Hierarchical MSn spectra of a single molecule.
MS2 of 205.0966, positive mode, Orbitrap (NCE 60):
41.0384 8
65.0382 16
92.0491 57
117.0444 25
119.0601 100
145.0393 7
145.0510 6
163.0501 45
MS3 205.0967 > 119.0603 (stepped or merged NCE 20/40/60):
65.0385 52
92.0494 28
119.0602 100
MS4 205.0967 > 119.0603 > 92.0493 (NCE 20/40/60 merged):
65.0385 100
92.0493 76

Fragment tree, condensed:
C11H13N2O2+ -(C4H6O2)-> C7H7N2+ -(CHN)-> C6H6N+
- Name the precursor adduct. [M+H]+
- Which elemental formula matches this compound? C11H12N2O2
- What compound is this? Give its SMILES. CC(C)n1cnc2cc(C(=O)O)ccc21
